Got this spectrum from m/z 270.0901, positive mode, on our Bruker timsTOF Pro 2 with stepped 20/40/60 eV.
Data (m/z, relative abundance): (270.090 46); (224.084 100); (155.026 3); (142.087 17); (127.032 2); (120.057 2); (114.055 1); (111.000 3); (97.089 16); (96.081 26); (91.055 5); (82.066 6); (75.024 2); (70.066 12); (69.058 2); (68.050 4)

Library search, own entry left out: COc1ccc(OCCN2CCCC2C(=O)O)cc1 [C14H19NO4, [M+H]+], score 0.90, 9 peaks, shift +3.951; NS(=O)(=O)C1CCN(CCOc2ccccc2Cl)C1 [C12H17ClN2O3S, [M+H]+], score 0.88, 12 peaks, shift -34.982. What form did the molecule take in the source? [M+H]+. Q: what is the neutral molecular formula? C13H16ClNO3. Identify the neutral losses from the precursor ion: CH2O2 (formic acid (or H2O + CO)) to 224.084. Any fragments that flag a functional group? 70.066 = pyrrolinium (proline/pyrrolidine immonium). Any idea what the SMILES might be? O=C(O)C1CCCN1CCOc1ccc(Cl)cc1.
